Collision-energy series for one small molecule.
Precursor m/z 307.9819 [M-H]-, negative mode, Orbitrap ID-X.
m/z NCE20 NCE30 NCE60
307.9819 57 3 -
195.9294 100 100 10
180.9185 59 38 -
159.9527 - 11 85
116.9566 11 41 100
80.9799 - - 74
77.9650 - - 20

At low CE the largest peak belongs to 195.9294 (C4H3ClNO2S2-); by high CE, 116.9566 (C4H2ClS-) is largest.
1. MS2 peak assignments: 195.9294 C4H3ClNO2S2-; 180.9185 C4H2ClO2S2-; 159.9527 C4H2NO2S2-; 116.9566 C4H2ClS-; 80.9799 C4HS-; 77.9650 NO2S-
2. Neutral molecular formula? C10H12ClNO4S2
3. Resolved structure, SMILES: O=C(O)C1(NS(=O)(=O)c2ccc(Cl)s2)CCCC1
